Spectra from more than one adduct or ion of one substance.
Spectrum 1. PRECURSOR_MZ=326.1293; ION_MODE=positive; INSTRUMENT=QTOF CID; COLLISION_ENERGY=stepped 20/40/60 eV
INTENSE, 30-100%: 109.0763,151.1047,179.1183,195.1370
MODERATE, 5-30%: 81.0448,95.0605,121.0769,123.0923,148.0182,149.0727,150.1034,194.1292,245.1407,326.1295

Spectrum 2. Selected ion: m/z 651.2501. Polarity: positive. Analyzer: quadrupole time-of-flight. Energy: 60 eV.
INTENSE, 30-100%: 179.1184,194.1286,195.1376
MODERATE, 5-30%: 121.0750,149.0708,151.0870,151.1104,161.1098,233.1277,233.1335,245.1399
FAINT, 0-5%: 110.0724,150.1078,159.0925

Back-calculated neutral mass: 325.1220 from 326.1293 as [M+H]+; 325.1214 from 651.2501 as [2M+H]+.
{"formula": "C13H19N5O3S", "fragments": "from the [2M+H]+ precursor, 194.1286 C10H16N3O+, 179.1184 C10H15N2O+, 151.0870 C8H11N2O+, 149.0708 C8H9N2O+, 121.0750 C7H9N2+", "smiles": "CCn1cc(C2OCCCC2NS(=O)(=O)c2ncc[nH]2)cn1"}
